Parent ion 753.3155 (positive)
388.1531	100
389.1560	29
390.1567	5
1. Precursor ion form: [2M+Na]+
2. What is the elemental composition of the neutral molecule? C22H23NO4
3. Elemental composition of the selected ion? C44H46N2NaO8+
4. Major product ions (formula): 388.1531 C22H23NNaO4+
5. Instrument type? Bruker timsTOF Pro 2
6. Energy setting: 40 eV
7. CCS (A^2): 275.2
